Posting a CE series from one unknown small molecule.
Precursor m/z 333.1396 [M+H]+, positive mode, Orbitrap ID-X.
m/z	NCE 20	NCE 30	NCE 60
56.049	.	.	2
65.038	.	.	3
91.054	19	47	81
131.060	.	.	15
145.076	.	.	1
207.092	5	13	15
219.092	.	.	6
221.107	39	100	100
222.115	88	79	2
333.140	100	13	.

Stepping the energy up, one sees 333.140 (C21H18FN2O+) lose its lead to 221.107 (C15H13N2+).
{"formula": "C21H17FN2O", "smiles": "Fc1ccc(OCc2nc3ccccc3n2Cc2ccccc2)cc1"}
